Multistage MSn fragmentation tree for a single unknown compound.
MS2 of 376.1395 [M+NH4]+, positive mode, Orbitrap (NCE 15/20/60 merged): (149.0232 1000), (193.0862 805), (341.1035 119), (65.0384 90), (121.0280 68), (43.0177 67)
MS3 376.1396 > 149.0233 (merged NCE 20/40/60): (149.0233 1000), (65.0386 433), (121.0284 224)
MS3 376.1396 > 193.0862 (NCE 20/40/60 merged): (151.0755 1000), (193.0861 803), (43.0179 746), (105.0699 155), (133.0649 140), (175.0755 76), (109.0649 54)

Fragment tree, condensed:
C19H22NO7+ -(C11H17NO4)-> C8H5O3+
C19H22NO7+ -(C8H9NO4)-> C11H13O3+
What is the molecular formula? C19H18O7
Connectivity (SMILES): CC(=O)c1cc(C(O)C(C)O)ccc1OC(=O)c1ccc2c(c1)OCO2
